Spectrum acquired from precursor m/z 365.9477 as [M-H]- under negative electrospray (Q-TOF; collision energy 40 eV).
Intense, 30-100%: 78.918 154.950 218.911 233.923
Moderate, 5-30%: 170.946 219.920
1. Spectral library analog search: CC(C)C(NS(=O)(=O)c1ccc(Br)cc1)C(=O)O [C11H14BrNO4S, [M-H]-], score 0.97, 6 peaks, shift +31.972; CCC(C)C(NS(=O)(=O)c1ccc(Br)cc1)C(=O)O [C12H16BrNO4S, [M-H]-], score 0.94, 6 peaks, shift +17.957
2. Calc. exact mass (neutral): 366.9548
3. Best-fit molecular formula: C11H14BrNO4S2
4. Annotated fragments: 233.923 C6H5BrNO2S-; 219.920 C6H5BrO2S-; 218.911 C6H4BrO2S-; 154.950 C6H4Br-; 78.918 Br-
5. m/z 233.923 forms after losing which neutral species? C5H8O2S
6. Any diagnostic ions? 78.918 = bromide
7. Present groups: carboxylic acid, sulfonamide, thioether, benzene ring, aryl bromide
8. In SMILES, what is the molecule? CSCCC(NS(=O)(=O)c1ccc(Br)cc1)C(=O)O
9. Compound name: 2-(4-bromobenzenesulfonamido)-4-(methylsulfanyl)butanoic acid
